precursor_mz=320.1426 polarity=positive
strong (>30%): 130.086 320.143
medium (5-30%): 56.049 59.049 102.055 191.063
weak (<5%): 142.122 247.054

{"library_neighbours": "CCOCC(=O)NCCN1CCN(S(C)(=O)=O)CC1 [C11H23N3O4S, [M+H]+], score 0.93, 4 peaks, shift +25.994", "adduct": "[M+H]+", "neutral_mass": "319.1354", "candidate_formulas": "C16H21N3O2S (-0.4 ppm), C14H15F2N7 (-1.2 ppm), C13H25ClF3NS (+1.5 ppm), C11H21F4N3OS (+3.7 ppm), C13H22FN3O3S (-4.0 ppm); 23 CHNOPSFCl formulas within 5 ppm", "formula": "C16H21N3O2S", "smiles": "CCOCC(=O)NCCn1nc(-c2cccs2)cc1C1CC1", "instrument": "Orbitrap ID-X", "collision_energy": "merged NCE 20/30/60"}
